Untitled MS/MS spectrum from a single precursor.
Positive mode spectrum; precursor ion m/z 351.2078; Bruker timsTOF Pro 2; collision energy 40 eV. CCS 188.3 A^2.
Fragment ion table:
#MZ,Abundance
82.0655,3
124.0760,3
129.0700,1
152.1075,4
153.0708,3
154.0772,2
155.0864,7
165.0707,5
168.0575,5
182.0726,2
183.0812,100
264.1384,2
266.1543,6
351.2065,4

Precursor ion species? [M+H]+
Which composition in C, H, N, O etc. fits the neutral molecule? C22H26N2O2
Give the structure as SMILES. c1(Oc2cccc(CN3CCC(N4CCCC4=O)CC3)c2)ccccc1
